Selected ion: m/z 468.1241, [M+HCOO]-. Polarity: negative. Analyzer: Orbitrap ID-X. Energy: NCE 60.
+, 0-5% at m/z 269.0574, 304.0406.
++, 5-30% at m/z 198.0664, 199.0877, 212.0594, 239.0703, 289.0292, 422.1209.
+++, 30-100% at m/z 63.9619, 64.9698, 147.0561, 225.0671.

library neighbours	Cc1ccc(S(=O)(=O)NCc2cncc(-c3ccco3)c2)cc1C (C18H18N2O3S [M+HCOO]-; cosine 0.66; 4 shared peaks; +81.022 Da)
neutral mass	423.1253
candidate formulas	C12H25ClF3N7S2 (+1.3 ppm), C22H21N3O4S (+1.5 ppm), C12H27FN3O8PS (+4.4 ppm), C17H21F4N3O3S (+4.5 ppm); 98 CHNOPSFCl formulas within 5 ppm
formula	C22H21N3O4S
fragments	225.0671 C13H9N2O2-; 199.0877 C12H11N2O-; 64.9698 HO2S-; 63.9619 O2S-
rdbe	14
smiles	Cc1ccc(CNS(=O)(=O)c2ccc3c(c2)C(=O)N(C)c2ncccc2O3)cc1C
